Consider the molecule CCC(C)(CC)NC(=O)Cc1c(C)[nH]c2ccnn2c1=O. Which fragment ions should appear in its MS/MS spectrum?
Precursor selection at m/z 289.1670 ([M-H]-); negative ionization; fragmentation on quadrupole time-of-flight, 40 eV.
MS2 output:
Big peaks, over 30% | 160.051 [C8H6N3O-] / 188.046 [C9H6N3O2-]
Mid-size peaks, 5 to 30% | 106.065 [C7H8N-] / 132.045 / 132.056 [C7H6N3-] / 162.067 [C8H8N3O-]
Small peaks, up to 5% | 90.034 / 289.167 [C15H21N4O2-]
CCS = 168.3
